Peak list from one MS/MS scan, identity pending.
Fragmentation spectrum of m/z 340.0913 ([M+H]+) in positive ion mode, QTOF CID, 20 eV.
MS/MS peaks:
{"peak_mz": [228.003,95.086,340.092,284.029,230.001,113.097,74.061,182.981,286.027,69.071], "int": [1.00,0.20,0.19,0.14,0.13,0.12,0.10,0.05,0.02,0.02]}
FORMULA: C16H22BrNO2
GROUPS: amide, benzene ring, aryl bromide
SMILES: Cc1ccc(CC(=O)NC2CCOC(C)(C)C2)c(Br)c1
